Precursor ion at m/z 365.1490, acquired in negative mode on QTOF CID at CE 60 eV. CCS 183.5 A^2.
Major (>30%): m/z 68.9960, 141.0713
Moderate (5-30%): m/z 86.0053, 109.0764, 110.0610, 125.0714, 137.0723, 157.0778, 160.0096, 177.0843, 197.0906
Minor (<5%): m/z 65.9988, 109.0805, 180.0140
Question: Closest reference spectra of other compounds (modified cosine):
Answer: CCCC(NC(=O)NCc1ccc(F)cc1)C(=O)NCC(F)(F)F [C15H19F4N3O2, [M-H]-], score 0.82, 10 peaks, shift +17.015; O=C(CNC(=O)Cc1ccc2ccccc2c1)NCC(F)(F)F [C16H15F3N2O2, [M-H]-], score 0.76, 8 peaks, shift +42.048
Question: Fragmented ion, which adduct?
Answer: [M-H]-
Question: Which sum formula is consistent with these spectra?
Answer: C19H21F3N2O2
Question: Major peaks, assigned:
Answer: 197.0906 C7H12F3N2O-, 141.0713 C11H9-, 68.9960 CF3-
Question: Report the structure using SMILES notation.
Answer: CC(C)C(NC(=O)Cc1cccc2ccccc12)C(=O)NCC(F)(F)F
